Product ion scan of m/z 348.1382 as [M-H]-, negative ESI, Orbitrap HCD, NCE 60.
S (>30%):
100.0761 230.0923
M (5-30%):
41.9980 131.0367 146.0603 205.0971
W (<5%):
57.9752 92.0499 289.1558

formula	C17H23N3O3S
smiles	CC(C)(C)C(=O)NC(=S)Nc1ccc(C(=O)N2CCOCC2)cc1
